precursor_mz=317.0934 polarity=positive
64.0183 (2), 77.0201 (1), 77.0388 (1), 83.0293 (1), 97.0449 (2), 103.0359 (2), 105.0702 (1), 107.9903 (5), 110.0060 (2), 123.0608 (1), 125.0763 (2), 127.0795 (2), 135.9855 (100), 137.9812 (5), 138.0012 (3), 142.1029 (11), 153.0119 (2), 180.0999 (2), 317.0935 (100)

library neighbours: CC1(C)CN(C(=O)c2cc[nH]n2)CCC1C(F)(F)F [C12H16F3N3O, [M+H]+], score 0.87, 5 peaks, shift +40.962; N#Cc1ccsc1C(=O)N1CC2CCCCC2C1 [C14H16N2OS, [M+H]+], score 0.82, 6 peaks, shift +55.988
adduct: [M+H]+
candidate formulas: C14H15F3N2OS (+1.3 ppm), C14H18FO5P (-4.6 ppm), C10H22FN2O2PS2 (+5.3 ppm), C16H16N2O3S (-6.5 ppm), C16H14ClFN4 (-9.4 ppm); 70 CHNOPSFCl formulas within 10 ppm
formula: C14H15F3N2OS
fragments: 142.1029 C8H13FN+; 135.9855 C6H2NOS+; 107.9903 C5H2NS+
name: 2-[3,3-dimethyl-4-(trifluoromethyl)piperidine-1-carbonyl]thiophene-3-carbonitrile
smiles: CC1(C)CN(C(=O)c2sccc2C#N)CCC1C(F)(F)F
instrument: Bruker timsTOF Pro 2
collision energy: stepped 20/40/60 eV
ccs: 163.9
